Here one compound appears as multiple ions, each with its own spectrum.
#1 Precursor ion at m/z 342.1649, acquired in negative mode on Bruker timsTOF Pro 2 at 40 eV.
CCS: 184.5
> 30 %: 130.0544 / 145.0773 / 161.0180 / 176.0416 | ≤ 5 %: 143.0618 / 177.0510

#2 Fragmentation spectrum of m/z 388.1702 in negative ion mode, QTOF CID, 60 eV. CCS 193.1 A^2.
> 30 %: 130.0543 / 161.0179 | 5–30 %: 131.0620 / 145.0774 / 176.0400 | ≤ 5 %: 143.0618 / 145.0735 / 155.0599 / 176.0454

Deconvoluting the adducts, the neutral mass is 343.1722 from 342.1649 as [M-H]-, 343.1720 from 388.1702 as [M+HCOO]-.
1. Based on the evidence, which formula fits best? C19H25N3OS
2. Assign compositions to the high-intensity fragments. from the [M-H]- precursor, 176.0416 C9H8N2S-, 161.0180 C8H5N2S-, 145.0773 C9H9N2-, 130.0544 C8H6N2-
3. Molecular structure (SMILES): CSCc1nc2ccccc2n1CC(=O)NCCC1=CCCCC1
4. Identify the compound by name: N-[2-(cyclohex-1-en-1-yl)ethyl]-2-{2-[(methylsulfanyl)methyl]-1H-1,3-benzodiazol-1-yl}acetamide
